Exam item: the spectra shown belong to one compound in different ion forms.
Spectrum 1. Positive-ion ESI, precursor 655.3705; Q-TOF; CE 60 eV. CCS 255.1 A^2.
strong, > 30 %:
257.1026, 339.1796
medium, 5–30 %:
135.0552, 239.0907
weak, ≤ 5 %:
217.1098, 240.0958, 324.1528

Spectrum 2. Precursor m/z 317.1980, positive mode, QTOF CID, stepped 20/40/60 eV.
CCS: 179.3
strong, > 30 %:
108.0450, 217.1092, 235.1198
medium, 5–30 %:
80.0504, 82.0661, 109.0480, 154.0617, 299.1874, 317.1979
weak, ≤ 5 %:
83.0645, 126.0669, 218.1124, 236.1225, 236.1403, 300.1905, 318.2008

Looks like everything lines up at 316.1906 from 655.3705 as [2M+Na]+; 316.1907 from 317.1980 as [M+H]+ neutral.
Question: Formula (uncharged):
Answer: C17H24N4O2
Question: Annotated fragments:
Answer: from the [2M+Na]+ precursor, 339.1796 C17H24N4NaO2+, 257.1026 C13H13N4O2+, 239.0907 C11H12N4NaO+, 135.0552 C7H7N2O+
Question: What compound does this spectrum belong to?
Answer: N-(2-cyclohexyl-1,5-dimethyl-3-oxo-2,3-dihydro-1H-pyrazol-4-yl)-1-methyl-1H-pyrrole-2-carboxamide
Question: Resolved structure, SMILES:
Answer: Cc1c(NC(=O)c2cccn2C)c(=O)n(C2CCCCC2)n1C
